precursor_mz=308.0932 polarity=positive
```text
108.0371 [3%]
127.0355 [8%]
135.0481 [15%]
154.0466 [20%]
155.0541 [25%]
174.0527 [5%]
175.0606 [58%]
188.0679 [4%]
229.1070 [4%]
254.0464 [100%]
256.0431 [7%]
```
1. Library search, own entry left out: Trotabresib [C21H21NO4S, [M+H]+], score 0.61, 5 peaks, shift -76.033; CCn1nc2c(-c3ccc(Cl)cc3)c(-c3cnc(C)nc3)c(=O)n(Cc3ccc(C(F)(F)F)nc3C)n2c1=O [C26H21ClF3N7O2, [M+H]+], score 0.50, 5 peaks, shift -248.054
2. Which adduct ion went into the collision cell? [M+H]+
3. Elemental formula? C13H16F3NO2S
4. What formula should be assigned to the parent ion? C13H17F3NO2S+
5. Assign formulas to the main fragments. 254.0464 C9H11F3NO2S+; 154.0466 C8H6F2N+; 127.0355 C7H5F2+
6. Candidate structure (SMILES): CN(CC1CC1)c1ccc(S(C)(=O)=O)cc1C(F)(F)F
7. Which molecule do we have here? N-(cyclopropylmethyl)-4-methanesulfonyl-N-methyl-2-(trifluoromethyl)aniline
8. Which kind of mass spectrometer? Bruker timsTOF Pro 2
9. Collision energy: stepped 20/40/60 eV
10. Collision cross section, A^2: 165.9
